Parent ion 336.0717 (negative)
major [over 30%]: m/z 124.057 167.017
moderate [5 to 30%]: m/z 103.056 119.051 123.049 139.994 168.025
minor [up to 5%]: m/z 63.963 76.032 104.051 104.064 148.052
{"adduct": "[M-H]-", "candidate_formulas": "C16H16FNO4S (+1.7 ppm), C13H17F2NO5S (-1.7 ppm), C10H20N5O2PS2 (-1.9 ppm), C12H15F3N3O3P (-4.0 ppm); 84 CHNOPSFCl formulas within 10 ppm", "formula": "C16H16FNO4S", "fragments": "167.017 C8H7O2S-, 148.052 C9H8O2-, 139.994 C6H4O2S-, 124.057 C7H7FN-, 104.064 C8H8-", "smiles": "Cc1ccc(F)c(NS(=O)(=O)c2ccc(CCC(=O)O)cc2)c1", "instrument": "Bruker timsTOF Pro 2", "collision_energy": "40 eV", "ccs": "179.4"}
